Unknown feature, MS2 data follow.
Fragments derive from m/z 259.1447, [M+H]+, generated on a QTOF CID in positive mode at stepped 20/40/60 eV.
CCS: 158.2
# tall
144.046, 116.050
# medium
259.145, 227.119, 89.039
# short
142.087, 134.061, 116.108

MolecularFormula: C15H18N2O2. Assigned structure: COCC1CCCN1C(=O)c1cccc2cc[nH]c12.
